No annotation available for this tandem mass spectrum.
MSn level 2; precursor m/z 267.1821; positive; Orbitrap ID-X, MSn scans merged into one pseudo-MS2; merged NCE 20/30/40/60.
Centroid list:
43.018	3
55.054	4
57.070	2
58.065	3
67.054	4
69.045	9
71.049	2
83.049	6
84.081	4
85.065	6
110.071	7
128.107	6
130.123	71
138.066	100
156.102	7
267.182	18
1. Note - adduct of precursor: [M+H]+
2. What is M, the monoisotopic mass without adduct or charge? 266.1743
3. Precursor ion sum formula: C13H23N4O2+
4. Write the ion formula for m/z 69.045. C3H5N2+
5. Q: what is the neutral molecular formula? C13H22N4O2
6. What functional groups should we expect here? urea; pyrazole
7. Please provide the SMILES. CCN(CC1CCCO1)C(=O)Nc1cc(C)nn1C
8. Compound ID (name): 1-(1,3-dimethyl-1H-pyrazol-5-yl)-3-ethyl-3-[(oxolan-2-yl)methyl]urea
